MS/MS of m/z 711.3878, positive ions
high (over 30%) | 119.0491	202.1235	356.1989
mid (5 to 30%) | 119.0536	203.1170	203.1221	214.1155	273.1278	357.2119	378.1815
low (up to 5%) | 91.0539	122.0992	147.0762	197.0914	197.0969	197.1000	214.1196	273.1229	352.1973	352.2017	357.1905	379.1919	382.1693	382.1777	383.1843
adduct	[2M+H]+
neutral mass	355.1896
formula	C20H25N3O3
name	1-(3-methylbenzoyl)-2-[5-(oxan-4-yl)-1,3,4-oxadiazol-2-yl]piperidine
smiles	Cc1cccc(C(=O)N2CCCCC2c2nnc(C3CCOCC3)o2)c1
instrument	Bruker timsTOF Pro 2
collision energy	40 eV
ccs	277.2
